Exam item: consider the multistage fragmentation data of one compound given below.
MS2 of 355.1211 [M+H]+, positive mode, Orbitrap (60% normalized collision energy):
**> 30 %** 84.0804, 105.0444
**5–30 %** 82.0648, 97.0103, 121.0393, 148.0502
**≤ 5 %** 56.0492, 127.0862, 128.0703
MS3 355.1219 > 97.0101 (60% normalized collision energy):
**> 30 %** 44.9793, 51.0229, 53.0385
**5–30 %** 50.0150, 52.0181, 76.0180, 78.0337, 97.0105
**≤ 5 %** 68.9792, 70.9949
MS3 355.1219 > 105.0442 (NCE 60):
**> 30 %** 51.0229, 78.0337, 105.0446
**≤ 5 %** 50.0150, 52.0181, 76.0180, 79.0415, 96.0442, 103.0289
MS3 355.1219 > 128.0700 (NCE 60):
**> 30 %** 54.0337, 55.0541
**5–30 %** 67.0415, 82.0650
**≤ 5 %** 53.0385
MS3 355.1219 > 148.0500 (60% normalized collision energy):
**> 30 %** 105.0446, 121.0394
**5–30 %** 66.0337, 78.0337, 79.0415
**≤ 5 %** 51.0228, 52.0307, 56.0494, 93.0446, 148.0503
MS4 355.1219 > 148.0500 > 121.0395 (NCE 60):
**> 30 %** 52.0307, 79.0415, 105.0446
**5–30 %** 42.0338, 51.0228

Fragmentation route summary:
C18H19N4O2S+ -(C13H14N4O2)-> C5H5S+
C18H19N4O2S+ -(C12H14N2O2S)-> C6H5N2+
C18H19N4O2S+ -(C11H13NOS)-> C7H6N3O+ -(CHN)-> C6H5N2O+
Q: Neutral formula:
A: C18H18N4O2S
Q: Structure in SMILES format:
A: O=C(Cc1ccsc1)N1CCCCC1c1nc(-c2ccncc2)no1
Q: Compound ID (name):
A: 1-{2-[3-(PYRIDIN-4-YL)-1,2,4-OXADIAZOL-5-YL]PIPERIDIN-1-YL}-2-(THIOPHEN-3-YL)ETHAN-1-ONE
